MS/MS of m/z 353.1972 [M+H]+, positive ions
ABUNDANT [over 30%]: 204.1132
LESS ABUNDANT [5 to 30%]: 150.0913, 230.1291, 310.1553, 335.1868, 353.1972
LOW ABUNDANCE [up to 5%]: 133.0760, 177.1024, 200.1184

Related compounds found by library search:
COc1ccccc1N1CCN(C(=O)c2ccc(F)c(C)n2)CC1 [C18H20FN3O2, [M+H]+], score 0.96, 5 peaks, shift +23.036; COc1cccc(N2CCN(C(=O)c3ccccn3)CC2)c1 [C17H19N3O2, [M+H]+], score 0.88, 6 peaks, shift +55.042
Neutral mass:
352.1899
Candidate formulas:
C20H24N4O2 (0.0 ppm), C12H26ClFN8O (-0.8 ppm), C17H28ClF3N2 (+1.7 ppm), C15H27F3N4S (-2.6 ppm), C17H30F2O3S (+4.4 ppm); 20 CHNOPSFCl formulas within 5 ppm
Molecular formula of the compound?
C20H24N4O2
Best-matching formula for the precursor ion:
C20H25N4O2+
Which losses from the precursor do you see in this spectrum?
H2O (water) to 335.1868
SMILES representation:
COc1ccccc1N1CCN(C(=O)c2cc(C)nc(C3CC3)n2)CC1
Which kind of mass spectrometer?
Orbitrap ID-X
Collision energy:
NCE 30
